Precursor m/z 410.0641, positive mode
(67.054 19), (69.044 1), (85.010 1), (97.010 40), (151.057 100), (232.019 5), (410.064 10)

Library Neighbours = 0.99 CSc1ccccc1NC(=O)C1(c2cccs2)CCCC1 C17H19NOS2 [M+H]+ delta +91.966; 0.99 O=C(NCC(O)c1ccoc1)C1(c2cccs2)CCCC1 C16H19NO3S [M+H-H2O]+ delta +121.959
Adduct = [M+H]+
Formula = C19H20ClNO3S2
Precursor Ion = C19H21ClNO3S2+
Fragments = 151.057 C9H11S+, 97.010 C5H5S+, 67.054 C5H7+
Rdbe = 10
Smiles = O=C(N1CC(S(=O)(=O)c2ccc(Cl)cc2)C1)C1(c2cccs2)CCCC1
Instrument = Orbitrap ID-X
Collision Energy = merged NCE 20/30/60
